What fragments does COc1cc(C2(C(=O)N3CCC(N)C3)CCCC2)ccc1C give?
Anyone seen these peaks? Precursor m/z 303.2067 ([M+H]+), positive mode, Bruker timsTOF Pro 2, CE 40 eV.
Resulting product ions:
```
67.0542; 64 "C5H7+"
105.0699; 31 "C8H9+"
123.0812; 22 "C8H11O+"
135.0809; 999 "C9H11O+"
148.0883; 24 "C10H12O+"
189.1280; 375 "C13H17O+"
```
